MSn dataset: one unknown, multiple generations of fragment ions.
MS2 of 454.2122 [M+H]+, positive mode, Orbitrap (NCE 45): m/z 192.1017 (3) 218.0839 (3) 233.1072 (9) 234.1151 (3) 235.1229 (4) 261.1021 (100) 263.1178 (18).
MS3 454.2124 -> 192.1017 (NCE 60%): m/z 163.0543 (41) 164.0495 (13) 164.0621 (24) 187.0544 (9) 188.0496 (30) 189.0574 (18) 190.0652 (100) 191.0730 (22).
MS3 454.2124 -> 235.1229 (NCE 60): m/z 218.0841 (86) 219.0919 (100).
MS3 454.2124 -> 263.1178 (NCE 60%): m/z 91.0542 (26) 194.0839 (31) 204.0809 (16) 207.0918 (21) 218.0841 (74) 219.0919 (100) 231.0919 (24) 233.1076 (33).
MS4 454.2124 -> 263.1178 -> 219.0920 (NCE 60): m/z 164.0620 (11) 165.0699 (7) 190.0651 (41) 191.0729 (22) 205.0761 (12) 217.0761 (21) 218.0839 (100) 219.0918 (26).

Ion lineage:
C28H28N3O3+ -(C17H14N2O)-> C11H14NO2+
C28H28N3O3+ -(C12H13NO3)-> C16H15N2+
C28H28N3O3+ -(C11H13NO2)-> C17H15N2O+ -(C2H4O)-> C15H11N2+
Formula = C28H27N3O3
Name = SIS3 free base
Smiles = COc1cc2c(cc1OC)CN(C(=O)C=Cc1c(-c3ccccc3)n(C)c3ncccc13)CC2
